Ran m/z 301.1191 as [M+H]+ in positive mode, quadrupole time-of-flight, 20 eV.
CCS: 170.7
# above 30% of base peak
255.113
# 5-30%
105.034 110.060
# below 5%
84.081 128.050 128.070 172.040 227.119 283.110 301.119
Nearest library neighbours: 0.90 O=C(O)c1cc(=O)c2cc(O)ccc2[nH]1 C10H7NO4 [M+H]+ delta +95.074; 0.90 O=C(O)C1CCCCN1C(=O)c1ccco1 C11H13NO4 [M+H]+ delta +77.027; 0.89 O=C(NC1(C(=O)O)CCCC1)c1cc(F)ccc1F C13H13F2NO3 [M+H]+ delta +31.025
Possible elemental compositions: C10H22Cl2N4O2 (-0.5 ppm), C9H13F5N6 (-1.2 ppm), C16H16N2O4 (+2.7 ppm), C11H22F2N2OS2 (-7.8 ppm), C16H19ClF2O (+8.6 ppm); 41 CHNOPSFCl formulas within 10 ppm
Assigned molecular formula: C16H16N2O4
Write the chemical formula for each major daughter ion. 255.113 C15H15N2O2+; 227.119 C14H15N2O+; 172.040 C10H6NO2+; 110.060 C6H8NO+
Observed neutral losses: CH2O2 (formic acid (or H2O + CO)) to 255.113
Suggested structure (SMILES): O=C(O)C1CCCCN1C(=O)c1cc(-c2ccccc2)on1
